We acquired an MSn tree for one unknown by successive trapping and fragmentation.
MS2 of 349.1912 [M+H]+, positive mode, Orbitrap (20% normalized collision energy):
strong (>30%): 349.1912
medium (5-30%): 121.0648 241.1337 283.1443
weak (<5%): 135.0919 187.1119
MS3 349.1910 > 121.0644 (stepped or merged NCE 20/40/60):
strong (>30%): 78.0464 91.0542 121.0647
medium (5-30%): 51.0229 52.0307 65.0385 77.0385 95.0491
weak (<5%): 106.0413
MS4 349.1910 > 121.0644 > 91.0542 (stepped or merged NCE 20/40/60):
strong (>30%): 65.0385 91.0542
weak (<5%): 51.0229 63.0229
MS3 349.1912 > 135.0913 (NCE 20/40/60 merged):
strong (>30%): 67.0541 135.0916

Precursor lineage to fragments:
C22H25N2O2+ -(C14H16N2O)-> C8H9O+ -(CH2O)-> C7H7+
FORMULA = C22H24N2O2
SMILES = O=C1C2CCCC2=Nc2cc(C)c(C)cc2N1Cc1cccc(OC)c1
